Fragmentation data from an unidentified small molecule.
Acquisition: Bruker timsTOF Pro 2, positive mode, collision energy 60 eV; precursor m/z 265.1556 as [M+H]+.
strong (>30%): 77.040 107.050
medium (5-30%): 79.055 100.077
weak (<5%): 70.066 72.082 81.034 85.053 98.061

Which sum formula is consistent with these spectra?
C14H20N2O3
Proposed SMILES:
c1ccc(O)cc1CN(C)C(=O)C1CN(C)CCO1
